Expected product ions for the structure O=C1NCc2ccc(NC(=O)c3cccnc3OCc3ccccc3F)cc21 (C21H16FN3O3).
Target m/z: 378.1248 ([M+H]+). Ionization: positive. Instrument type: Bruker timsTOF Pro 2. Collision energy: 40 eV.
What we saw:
<peaks>
83.029 <4.1>
94.029 <6.8> <C5H4NO+>
109.045 <100.0> <C7H6F+>
122.024 <39.5>
161.072 <19.6>
214.104 <5.0>
257.110 <23.3>
317.110 <8.9> <C20H14FN2O+>
</peaks>
